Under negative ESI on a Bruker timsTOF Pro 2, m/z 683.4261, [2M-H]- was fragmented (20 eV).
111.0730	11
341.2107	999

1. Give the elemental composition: C18H26N6O
